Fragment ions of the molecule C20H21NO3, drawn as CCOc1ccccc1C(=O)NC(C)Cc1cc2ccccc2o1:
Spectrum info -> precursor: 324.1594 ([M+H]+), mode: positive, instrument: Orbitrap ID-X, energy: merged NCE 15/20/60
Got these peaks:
LOW (0-5%)	103.0539 [C8H7+]
MID (5-30%)	91.0539 [C7H7+], 93.0695 [C7H9+], 121.0281 [C7H5O2+], 131.0489 [C9H7O+], 159.0804 [C11H11O+], 192.1019 [C11H14NO2+], 324.1590 [C20H22NO3+]
HIGH (30-100%)	121.0645 [C8H9O+], 131.0853 [C10H11+], 149.0596 [C9H9O2+], 166.0862 [C9H12NO2+]
